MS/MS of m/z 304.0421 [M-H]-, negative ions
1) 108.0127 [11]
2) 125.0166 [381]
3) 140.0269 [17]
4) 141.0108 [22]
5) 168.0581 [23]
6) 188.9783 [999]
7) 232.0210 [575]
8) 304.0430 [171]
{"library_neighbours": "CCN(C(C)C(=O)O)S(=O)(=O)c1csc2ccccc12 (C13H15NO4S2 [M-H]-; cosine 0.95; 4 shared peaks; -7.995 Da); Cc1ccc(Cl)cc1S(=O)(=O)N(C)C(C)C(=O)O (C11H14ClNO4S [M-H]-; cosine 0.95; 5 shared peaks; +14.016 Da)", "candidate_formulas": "C12H16ClNO4S (+1.7 ppm), C11H16NO5PS (+2.3 ppm), C9H18F2NO2PS2 (+3.0 ppm), C10H7N7O5 (-4.9 ppm), C11H13FNO6P (+9.6 ppm); 63 CHNOPSFCl formulas within 10 ppm", "formula": "C12H16ClNO4S", "groups": "carboxylic acid; sulfonamide; benzene ring; aryl chloride", "smiles": "CCN(C(C)C(=O)O)S(=O)(=O)c1ccc(Cl)c(C)c1", "instrument": "Bruker timsTOF Pro 2", "collision_energy": "stepped 20/40/60 eV", "ccs": "165.1"}
